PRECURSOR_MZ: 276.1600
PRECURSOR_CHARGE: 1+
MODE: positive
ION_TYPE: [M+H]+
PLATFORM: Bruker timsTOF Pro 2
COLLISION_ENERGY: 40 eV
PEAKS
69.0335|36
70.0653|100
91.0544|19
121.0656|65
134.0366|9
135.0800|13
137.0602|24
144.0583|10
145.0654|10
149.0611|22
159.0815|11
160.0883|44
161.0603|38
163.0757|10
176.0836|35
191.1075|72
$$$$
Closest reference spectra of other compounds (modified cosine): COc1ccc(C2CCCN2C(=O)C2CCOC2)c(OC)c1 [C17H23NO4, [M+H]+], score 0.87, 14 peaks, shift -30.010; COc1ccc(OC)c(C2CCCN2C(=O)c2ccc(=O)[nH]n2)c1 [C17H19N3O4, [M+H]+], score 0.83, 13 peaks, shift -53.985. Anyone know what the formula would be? C16H21NO3. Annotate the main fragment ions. 191.1075 C12H15O2+, 161.0603 C10H9O2+, 160.0883 C11H12O+, 121.0656 C8H9O+, 70.0653 C4H8N+. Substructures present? amide; methoxy; benzene ring; pyrrolidine. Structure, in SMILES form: c1(C2CCCN2C(=O)C2CC2)cc(OC)ccc1OC. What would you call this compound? 1-cyclopropanecarbonyl-2-(2,5-dimethoxyphenyl)pyrrolidine.
